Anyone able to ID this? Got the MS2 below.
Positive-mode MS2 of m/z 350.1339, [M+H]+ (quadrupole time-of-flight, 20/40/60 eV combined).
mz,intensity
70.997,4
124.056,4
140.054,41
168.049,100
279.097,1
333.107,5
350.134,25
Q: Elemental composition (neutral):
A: C17H20FN3O2S
Q: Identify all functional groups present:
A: amide; benzene ring; thiazole; aryl fluoride
Q: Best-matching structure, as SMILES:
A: N(CCC(N)=O)(C(=O)c1sc(CCC)nc1C)c1ccc(F)cc1
